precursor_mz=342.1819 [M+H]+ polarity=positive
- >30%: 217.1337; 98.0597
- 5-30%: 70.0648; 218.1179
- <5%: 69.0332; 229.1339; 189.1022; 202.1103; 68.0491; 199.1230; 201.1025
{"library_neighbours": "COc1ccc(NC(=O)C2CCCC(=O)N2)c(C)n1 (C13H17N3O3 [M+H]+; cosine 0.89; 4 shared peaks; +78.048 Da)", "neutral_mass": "341.1739", "candidate_formulas": "C12H29ClN5O2P (-0.3 ppm), C19H23N3O3 (+2.0 ppm), C17H25F2N3S (+2.6 ppm), C11H27N5O5S (+3.9 ppm), C14H24ClN7O (+4.5 ppm); 21 CHNOPSFCl formulas within 5 ppm", "formula": "C19H23N3O3", "fragments": "229.1339 C14H17N2O+; 217.1337 C13H17N2O+; 98.0597 C5H8NO+; 70.0648 C4H8N+; 69.0332 C4H5O+", "diagnostic_ions": "70.0648 = pyrrolinium (proline/pyrrolidine immonium)", "rdbe": "10", "class": "Amino acids, peptides, and analogues", "name": "Coluracetam", "smiles": "Cc1oc2nc3c(c(NC(=O)CN4CCCC4=O)c2c1C)CCCC3", "instrument": "Orbitrap ID-X", "collision_energy": "60% (normalized)"}
